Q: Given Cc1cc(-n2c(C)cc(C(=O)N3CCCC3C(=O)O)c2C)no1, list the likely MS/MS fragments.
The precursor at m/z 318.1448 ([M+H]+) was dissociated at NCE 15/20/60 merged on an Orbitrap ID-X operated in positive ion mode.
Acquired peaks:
203.082 100; 133.076 5; 122.060 6; 121.052 8; 120.044 6; 106.065 6; 93.057 6; 82.028 6
